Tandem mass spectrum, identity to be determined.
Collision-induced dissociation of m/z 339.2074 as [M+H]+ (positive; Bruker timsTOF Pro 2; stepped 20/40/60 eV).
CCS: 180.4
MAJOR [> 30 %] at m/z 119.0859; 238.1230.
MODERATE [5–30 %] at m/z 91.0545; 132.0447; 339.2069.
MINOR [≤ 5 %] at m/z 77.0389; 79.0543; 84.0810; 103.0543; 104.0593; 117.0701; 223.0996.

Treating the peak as [M+H]+ leaves a neutral of 339.2074 - 1.0073 = 338.2001 Da.
31 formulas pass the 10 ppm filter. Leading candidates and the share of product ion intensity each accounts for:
C18H27FN2O3 -1.3 ppm, 78%
C21H26N2O2 +2.1 ppm, 98%
C16H27ClN6 +4.6 ppm, 98%
C14H23FN8O +6.6 ppm, 98%
NOTE: C21H26N2O2 and C16H27ClN6 tie on coverage -> reporting C21H26N2O2 (+2.1 ppm, RDBE 10)
Taking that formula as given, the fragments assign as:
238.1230 C16H16NO+, loss of C5H11NO
132.0447 C8H6NO+, loss of C13H21NO
119.0859 C9H11+, loss of C12H16N2O2
117.0701 C9H9+, loss of C12H18N2O2
103.0543 C8H7+, loss of C13H20N2O2
91.0545 C7H7+, loss of C14H20N2O2; benzyl/tropylium
77.0389 C6H5+, loss of C15H22N2O2; phenyl
Output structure Cc1ccc(C)c(CNc2ccccc2C(=O)N2CCCC(O)C2)c1, formula C21H26N2O2.
